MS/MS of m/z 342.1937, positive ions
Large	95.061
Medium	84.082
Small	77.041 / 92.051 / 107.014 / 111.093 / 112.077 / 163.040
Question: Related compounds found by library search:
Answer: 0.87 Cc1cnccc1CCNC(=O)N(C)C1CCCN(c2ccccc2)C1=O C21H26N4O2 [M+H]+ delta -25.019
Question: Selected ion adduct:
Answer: [M+H]+
Question: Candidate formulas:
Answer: C10H25ClFN9O (+2.8 ppm), C18H23N5O2 (+3.7 ppm), C10H28ClN9S (-3.7 ppm), C13H29FN3O4P (-4.5 ppm); 30 CHNOPSFCl formulas within 10 ppm
Question: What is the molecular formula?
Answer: C18H23N5O2
Question: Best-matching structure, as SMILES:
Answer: Cc1cc(CNC(=O)C2CCCN(C(=O)Nc3ccccc3)C2)[nH]n1
Question: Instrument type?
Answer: Bruker timsTOF Pro 2
Question: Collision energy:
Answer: 60 eV
Question: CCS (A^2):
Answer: 172.0
